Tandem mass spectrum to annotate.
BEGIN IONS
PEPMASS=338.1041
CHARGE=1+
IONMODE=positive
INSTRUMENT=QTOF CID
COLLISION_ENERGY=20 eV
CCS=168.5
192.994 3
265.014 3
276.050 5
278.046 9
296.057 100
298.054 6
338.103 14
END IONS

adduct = [M+H]+
formula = C14H18F3NO3S
smiles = CC(C)N(C)C(=O)C(C)S(=O)(=O)c1cccc(C(F)(F)F)c1
